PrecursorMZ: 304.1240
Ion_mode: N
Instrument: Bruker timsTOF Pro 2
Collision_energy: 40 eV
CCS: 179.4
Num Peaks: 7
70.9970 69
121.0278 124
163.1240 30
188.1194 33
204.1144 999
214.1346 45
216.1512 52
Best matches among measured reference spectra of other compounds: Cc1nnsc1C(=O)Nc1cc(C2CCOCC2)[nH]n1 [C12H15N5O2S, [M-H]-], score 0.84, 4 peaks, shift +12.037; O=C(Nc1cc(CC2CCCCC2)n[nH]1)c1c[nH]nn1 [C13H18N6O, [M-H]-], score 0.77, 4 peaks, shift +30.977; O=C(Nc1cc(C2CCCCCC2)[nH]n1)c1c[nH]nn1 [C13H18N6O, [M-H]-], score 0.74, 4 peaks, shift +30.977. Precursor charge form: [M-H]-. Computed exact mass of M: 305.1310. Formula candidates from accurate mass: C15H25Cl2NO (-0.1 ppm), C14H25ClNO2P (+0.4 ppm), C14H19N5OS (+0.8 ppm), C13H24ClN3OS (-5.2 ppm), C16H20ClN3O (+5.9 ppm); 27 CHNOPSFCl formulas within 10 ppm. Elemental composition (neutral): C14H19N5OS. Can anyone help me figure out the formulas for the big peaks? 204.1144 C11H14N3O-, 188.1194 C11H14N3-, 121.0278 C5H3N3O-. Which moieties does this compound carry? amide, pyrazole. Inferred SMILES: Cc1nnsc1C(=O)Nc1cc(CC2CCCCC2)n[nH]1.
